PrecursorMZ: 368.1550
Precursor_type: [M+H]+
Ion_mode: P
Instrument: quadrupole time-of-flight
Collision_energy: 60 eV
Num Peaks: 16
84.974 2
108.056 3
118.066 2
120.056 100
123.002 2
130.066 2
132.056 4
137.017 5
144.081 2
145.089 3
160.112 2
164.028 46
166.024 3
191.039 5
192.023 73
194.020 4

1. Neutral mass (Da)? 367.1467
2. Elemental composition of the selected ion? C19H22N5OS+
3. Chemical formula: C19H21N5OS
4. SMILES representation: CC(CNC(=O)c1csc(-c2cnn(C)c2)n1)N1CCc2ccccc21
